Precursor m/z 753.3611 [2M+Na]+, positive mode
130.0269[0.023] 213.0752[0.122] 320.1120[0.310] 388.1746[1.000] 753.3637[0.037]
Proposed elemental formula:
C20H23N5O2
Label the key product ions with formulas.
388.1746 C20H23N5NaO2+, 320.1120 C15H15N5NaO2+, 213.0752 C9H10N4NaO+
Structure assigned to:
N-{[2-(cyclopentyloxy)pyridin-3-yl]methyl}-5,7-dimethylpyrazolo[1,5-a]pyrimidine-3-carboxamide
Proposed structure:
Cc1cc(C)n2ncc(C(=O)NCc3cccnc3OC3CCCC3)c2n1
Instrument:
Bruker timsTOF Pro 2
Which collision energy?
stepped 20/40/60 eV
Collision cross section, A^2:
280.5
